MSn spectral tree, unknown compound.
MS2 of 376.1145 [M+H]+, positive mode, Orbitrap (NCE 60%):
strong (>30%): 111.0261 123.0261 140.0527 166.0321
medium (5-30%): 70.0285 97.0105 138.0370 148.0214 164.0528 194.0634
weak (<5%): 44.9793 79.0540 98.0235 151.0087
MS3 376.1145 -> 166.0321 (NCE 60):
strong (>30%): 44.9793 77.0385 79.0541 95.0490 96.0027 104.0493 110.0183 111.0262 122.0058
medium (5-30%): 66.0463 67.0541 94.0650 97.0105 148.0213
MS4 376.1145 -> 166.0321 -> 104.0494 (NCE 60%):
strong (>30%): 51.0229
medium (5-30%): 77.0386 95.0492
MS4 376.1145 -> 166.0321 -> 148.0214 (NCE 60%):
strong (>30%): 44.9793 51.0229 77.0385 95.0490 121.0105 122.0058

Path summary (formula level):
C18H22N3O2S2+ -(C10H14N2OS)-> C8H8NOS+ -(CH2OS)-> C7H6N+
C18H22N3O2S2+ -(C10H14N2OS)-> C8H8NOS+ -(H2O)-> C8H6NS+
Q: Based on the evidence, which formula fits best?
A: C18H21N3O2S2
Q: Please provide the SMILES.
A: O=C(CCNC(=O)N1CCc2sccc2C1)N1CCc2sccc2C1
